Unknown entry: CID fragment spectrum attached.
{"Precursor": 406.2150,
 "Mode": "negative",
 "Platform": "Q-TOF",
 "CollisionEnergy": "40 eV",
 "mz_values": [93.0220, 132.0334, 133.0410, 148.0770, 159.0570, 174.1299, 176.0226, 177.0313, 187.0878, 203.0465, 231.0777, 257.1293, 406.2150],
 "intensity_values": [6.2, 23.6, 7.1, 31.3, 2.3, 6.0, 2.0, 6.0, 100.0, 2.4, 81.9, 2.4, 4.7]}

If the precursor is [M-H]-, then M = 406.2150 + 1.0073 = 407.2223 Da.
Exam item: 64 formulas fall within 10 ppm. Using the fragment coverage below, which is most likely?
C21H30FN3O4 +0.6 ppm, 100%
C17H29N9OS +1.7 ppm, 98%
C24H29N3O3 +3.4 ppm, 100%
C21H33N3O3S -4.9 ppm, 100%
C19H30ClN7O +5.5 ppm, 98%
Rather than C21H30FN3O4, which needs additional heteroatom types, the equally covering C24H29N3O3 is selected (+3.4 ppm, RDBE 12).
Explained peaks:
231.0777 C12H11N2O3-, loss of C12H17N
187.0878 C11H11N2O-, loss of C13H17NO2
148.0770 C9H10NO-, loss of C15H18N2O2
133.0410 C7H5N2O-, loss of C17H23NO2
132.0334 C7H4N2O-, loss of C17H24NO2
Matched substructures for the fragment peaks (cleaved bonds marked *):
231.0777 *C(=O)CNC(=O)c1ccnc(OC2CCC2)c1
148.0770 *c1ccnc(OC2CCC2)c1
133.0410 *CNC(=O)c1ccnc(*)c1
132.0334 *CNC(=O)c1ccnc(*)c1
The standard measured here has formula C24H29N3O3 and structure O=C(NCC(=O)N1CCC(Cc2ccccc2)CC1)c1ccnc(OC2CCC2)c1.
